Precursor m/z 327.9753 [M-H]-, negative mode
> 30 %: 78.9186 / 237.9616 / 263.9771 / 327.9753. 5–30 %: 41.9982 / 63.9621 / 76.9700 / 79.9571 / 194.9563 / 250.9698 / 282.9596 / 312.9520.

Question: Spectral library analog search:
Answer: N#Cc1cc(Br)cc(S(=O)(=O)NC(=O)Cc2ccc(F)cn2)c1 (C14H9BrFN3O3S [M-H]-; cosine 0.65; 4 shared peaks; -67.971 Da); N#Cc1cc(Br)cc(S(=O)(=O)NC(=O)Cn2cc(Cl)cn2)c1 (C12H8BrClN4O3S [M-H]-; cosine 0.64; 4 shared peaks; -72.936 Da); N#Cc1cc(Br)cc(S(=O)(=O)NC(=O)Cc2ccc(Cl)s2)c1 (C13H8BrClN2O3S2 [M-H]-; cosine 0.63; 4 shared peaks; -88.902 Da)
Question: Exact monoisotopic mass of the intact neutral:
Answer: 328.9834
Question: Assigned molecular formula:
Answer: C11H12BrN3O2S
Question: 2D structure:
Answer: C[S+]([O-])CCNC(=O)c1ccc2c(Br)cnn2c1
Question: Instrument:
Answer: Orbitrap ID-X
Question: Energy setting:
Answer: merged NCE 20/30/60
